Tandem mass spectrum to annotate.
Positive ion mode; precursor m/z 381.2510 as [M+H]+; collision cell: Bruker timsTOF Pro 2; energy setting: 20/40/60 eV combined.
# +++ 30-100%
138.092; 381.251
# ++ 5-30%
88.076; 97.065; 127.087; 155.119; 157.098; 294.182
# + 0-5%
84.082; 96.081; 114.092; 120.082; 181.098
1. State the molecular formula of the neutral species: C19H32N4O4
2. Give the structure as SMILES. O=C(NCC1(N2CCOCC2)CCOCC1)NC1CC(=O)N2CCCCC12
